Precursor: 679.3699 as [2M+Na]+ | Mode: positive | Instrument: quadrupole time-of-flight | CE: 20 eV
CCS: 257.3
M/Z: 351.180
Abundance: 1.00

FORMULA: C18H24N4O2
